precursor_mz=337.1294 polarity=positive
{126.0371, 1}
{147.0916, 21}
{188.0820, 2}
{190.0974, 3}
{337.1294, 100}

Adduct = [M+H]+
Formula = C18H16N4O3
Precursor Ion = C18H17N4O3+
Groups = amide, benzene ring, pyridine, imidazole
Smiles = Cc1ccn2c(C(=O)NN=Cc3ccc4c(c3)OCO4)c(C)nc2c1
Instrument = Orbitrap ID-X
Collision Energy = 20% (normalized)
